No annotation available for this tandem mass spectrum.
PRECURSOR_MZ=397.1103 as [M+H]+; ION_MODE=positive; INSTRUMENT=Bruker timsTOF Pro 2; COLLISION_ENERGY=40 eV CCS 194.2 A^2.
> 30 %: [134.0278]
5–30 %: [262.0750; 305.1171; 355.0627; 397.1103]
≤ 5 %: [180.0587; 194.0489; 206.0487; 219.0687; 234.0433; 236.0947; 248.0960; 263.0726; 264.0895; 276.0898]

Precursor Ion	C17H22ClN4O3S+
Fragments	355.0627 C14H16ClN4O3S+; 305.1171 C15H18ClN4O+; 262.0750 C13H13ClN3O+; 248.0960 C13H15ClN3+; 234.0433 C11H9ClN3O+; 206.0487 C10H9ClN3+; 134.0278 C4H8NO2S+
Formula	C17H21ClN4O3S
Rdbe	9
Smiles	CC(C)c1c(NC(=O)CN2CCCS2(=O)=O)cnn1-c1ccc(Cl)cc1
